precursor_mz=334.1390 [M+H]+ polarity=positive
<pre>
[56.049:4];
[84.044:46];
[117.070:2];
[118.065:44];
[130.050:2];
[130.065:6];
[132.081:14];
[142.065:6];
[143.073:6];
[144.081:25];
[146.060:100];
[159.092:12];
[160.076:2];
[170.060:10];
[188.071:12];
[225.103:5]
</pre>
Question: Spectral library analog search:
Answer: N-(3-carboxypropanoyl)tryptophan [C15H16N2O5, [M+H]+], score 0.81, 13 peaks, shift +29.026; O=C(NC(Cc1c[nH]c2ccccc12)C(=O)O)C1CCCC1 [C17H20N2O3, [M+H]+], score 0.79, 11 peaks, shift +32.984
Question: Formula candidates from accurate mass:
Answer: C9H22ClF2N7S (+1.0 ppm), C16H19N3O5 (-2.2 ppm), C22H17F2N (-3.5 ppm); 22 CHNOPSFCl formulas within 5 ppm
Question: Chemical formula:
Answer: C16H19N3O5
Question: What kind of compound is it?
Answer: Organic acids and derivatives > Carboxylic acids and derivatives > Amino acids, peptides, and analogues
Question: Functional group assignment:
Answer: carboxylic acid; amide; primary amine; benzene ring; indole
Question: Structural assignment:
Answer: N(C(=O)CCC(N)C(=O)O)C(Cc1c[nH]c2ccccc12)C(=O)O
Question: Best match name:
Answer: Bestim
Question: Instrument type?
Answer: Orbitrap ID-X
Question: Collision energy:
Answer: 60% (normalized)
